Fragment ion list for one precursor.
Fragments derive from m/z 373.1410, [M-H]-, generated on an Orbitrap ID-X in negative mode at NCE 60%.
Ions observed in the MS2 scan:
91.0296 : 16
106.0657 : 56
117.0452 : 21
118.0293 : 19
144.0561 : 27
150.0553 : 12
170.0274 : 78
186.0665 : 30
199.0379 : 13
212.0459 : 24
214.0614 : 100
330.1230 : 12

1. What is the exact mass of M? 374.1491
2. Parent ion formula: C20H17N6O2-
3. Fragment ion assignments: 214.0614 C11H8N3O2-; 186.0665 C10H8N3O-; 144.0561 C8H6N3-
4. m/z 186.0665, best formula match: C10H8N3O-
5. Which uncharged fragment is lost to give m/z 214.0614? C9H9N3
6. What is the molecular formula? C20H18N6O2
7. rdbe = 15
8. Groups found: amide, methoxy, benzene ring, pyridine, pyrazole
9. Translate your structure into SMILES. COc1cccc(-c2cc(NC(=O)c3cccc(-n4cccn4)n3)n(C)n2)c1
